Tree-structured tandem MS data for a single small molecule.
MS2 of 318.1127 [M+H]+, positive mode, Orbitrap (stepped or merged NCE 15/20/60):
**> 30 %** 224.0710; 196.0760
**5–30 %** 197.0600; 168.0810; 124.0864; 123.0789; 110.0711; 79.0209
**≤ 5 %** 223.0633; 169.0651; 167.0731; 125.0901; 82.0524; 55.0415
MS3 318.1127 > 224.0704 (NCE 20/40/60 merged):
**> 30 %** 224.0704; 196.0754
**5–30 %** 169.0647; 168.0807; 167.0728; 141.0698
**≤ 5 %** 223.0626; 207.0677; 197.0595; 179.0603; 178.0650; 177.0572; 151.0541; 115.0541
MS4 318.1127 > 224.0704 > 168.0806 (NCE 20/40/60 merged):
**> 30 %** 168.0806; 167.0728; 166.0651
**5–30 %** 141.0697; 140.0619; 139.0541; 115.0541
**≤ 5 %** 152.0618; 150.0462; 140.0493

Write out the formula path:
C20H16NO3+ -(C6H6O)-> C14H10NO2+ -(C2O2)-> C12H10N+
formula: C20H15NO3
class: Indolines
smiles: O=C1Nc2ccccc2C1(c1ccc(O)cc1)c1ccc(O)cc1
name: Oxyphenisatin
